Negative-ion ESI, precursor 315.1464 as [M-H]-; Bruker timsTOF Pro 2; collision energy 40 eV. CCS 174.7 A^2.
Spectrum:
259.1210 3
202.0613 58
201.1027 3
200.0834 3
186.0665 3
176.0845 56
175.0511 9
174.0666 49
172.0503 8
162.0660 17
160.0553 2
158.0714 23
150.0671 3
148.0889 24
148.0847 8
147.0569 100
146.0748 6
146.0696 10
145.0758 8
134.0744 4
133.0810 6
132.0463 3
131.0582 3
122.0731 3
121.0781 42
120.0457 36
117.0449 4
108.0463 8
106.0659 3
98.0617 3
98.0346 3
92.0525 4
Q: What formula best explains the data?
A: C16H20N4O3
Q: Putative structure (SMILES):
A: Cc1nc2cc(=O)[nH]n2c(C)c1CC(=O)N1CCC2CC2(O)C1
